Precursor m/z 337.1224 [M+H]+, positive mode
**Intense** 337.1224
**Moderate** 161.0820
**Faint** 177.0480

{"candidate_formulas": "C17H16N6S (-1.8 ppm), C15H25ClO4S (-3.2 ppm), C9H15ClF2N10 (+4.0 ppm); 38 CHNOPSFCl formulas within 5 ppm", "formula": "C17H16N6S", "smiles": "c1cn2nccc2c(N2CCN(c3nsc4ccccc34)CC2)n1", "name": "3-(4-{pyrazolo[1,5-a]pyrazin-4-yl}piperazin-1-yl)-1,2-benzothiazole", "instrument": "Orbitrap ID-X", "collision_energy": "NCE 20%"}
